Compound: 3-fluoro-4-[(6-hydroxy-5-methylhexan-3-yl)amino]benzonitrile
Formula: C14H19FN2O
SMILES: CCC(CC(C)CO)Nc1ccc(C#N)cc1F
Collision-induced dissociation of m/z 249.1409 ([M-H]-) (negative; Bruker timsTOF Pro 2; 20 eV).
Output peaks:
large: 135.0366 249.1410
medium: 132.0331 229.1352
small: 175.0674
CCS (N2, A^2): 158.3
